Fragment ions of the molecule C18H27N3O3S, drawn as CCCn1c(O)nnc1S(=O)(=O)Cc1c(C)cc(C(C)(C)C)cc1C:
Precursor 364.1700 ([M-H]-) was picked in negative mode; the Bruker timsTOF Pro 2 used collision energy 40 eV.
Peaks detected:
high, >30%	63.963 [O2S-] 175.149 [C13H19-]
mid, 5-30%	141.055
low, <5%	125.060 239.117
